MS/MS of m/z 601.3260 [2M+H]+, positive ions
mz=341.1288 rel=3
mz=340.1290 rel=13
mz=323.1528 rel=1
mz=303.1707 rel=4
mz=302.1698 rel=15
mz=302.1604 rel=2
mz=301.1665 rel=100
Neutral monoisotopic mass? 300.1586
Molecular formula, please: C16H20N4O2
What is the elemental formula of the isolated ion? C32H41N8O4+
MS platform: Bruker timsTOF Pro 2
Collision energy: 20 eV
CCS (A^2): 239.7
